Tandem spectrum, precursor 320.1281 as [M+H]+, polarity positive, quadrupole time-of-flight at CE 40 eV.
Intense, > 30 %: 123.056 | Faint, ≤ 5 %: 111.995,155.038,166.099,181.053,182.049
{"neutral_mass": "319.1200", "fragments": "123.056 C6H7N2O+", "formula": "C15H18ClN5O", "rdbe": "9", "groups": "amide, pyridine, piperazine, pyrazole, aryl chloride", "smiles": "C1CN(c2ccc(Cl)cn2)CCN1C(=O)c1cc(C)nn1C"}
